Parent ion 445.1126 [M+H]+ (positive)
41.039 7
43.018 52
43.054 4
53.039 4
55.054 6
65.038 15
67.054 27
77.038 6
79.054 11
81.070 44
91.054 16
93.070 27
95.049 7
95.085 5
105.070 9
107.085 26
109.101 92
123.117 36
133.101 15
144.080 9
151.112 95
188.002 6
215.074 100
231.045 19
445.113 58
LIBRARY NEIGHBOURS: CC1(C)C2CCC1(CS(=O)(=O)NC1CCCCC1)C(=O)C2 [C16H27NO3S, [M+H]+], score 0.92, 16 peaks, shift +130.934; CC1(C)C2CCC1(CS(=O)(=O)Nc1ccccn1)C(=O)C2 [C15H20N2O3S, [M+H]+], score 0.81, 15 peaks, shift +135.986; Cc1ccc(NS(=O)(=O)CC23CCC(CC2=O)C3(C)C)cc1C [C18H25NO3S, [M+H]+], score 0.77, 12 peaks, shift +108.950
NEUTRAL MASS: 444.1041
FORMULA: C20H26Cl2N2O3S
PRECURSOR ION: C20H27Cl2N2O3S+
FRAGMENTS: 215.074 C10H15O3S+, 151.112 C10H15O+, 109.101 C8H13+, 81.070 C6H9+, 43.018 C2H3O+
SMILES: CC1(C)C2CCC1(CS(=O)(=O)N1CCN(c3cc(Cl)ccc3Cl)CC1)C(=O)C2
INSTRUMENT: Orbitrap ID-X, MSn scans merged into one pseudo-MS2
COLLISION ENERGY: stepped or merged NCE 20/30/40/60
